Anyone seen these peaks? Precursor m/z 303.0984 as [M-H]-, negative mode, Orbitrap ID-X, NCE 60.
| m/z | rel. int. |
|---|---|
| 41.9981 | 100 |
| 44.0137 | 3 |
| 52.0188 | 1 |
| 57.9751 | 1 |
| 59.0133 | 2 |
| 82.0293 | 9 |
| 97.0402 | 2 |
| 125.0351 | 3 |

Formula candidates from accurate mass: C15H16N2O5 (-0.8 ppm), C8H19ClF2N6S (+2.7 ppm), C16H20N2S2 (-3.7 ppm), C10H19F3N2O3S (-3.9 ppm), C9H22Cl2N4O3 (-4.0 ppm); 22 CHNOPSFCl formulas within 5 ppm
Give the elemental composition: C15H16N2O5
Which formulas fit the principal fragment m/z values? 125.0351 C5H5N2O2-; 82.0293 C4H4NO-; 41.9981 CNO-
Substructure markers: 59.0133 = acetate or sugar cross-ring ion, 41.9981 = cyanate
Present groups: carboxylic acid, amide, methoxy, benzene ring
Predicted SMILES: COc1cccc(C(CC(=O)O)NC(=O)c2ncoc2C)c1
